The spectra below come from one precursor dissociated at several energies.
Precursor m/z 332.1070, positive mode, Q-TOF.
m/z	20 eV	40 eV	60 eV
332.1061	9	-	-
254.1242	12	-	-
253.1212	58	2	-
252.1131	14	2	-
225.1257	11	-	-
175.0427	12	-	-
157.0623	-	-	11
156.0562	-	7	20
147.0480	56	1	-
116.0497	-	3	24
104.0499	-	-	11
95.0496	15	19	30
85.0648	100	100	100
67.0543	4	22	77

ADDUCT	[M+H]+
FRAGMENTS	253.1212 C15H15N3O+, 252.1131 C15H14N3O+, 156.0562 C9H6N3+, 147.0480 C6H11O2S+, 116.0497 C8H6N+, 67.0543 C5H7+
FORMULA	C16H17N3O3S
NAME	4-[5-(1-methanesulfonylcyclopentyl)-1,2,4-oxadiazol-3-yl]-1H-indole
SMILES	CS(=O)(=O)C1(c2nc(-c3cccc4[nH]ccc34)no2)CCCC1
